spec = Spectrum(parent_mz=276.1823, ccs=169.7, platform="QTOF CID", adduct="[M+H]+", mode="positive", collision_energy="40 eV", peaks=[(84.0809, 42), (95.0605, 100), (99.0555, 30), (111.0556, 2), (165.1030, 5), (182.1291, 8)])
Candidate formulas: C14H21N5O (+1.5 ppm), C11H22FN5O2 (-2.7 ppm), C12H26N3O2P (-4.5 ppm), C13H25NO5 (+6.4 ppm); 7 CHNOPSFCl formulas within 10 ppm
Candidate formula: C14H21N5O
Q: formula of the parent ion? C14H22N5O+
Which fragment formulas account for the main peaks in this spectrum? 182.1291 C9H16N3O+; 165.1030 C9H13N2O+; 99.0555 C4H7N2O+; 95.0605 C5H7N2+; 84.0809 C5H10N+
Structure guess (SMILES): Cc1n[nH]cc1CNC1CCCC1Oc1cnn(C)c1
